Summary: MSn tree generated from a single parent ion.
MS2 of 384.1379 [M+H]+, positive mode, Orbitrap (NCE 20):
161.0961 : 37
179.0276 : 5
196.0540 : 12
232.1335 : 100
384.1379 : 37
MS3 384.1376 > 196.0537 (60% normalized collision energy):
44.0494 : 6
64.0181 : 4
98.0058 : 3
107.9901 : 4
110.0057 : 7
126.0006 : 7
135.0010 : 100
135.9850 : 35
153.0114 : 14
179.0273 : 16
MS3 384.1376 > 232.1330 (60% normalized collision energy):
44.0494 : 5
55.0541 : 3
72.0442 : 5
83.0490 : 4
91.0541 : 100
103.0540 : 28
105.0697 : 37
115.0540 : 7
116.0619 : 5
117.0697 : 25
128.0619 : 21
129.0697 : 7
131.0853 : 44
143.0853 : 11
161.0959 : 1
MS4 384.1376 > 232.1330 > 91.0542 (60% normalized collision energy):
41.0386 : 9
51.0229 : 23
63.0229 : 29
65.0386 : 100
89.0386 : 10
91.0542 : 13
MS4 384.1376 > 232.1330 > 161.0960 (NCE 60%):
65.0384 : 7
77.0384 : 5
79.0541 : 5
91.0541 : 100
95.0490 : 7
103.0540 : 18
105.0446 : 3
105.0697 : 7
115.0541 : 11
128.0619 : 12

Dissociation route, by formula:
C20H22N3O3S+ -(C12H12O2)-> C8H10N3OS+
C20H22N3O3S+ -(C6H4N2OS)-> C14H18NO2+ -(C7H11NO2)-> C7H7+
C20H22N3O3S+ -(C6H4N2OS)-> C14H18NO2+ -(C3H5NO)-> C11H13O+
What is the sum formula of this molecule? C20H21N3O3S
2D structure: O=C(NCCn1cnc2ccsc2c1=O)C1(c2ccccc2)CCOCC1
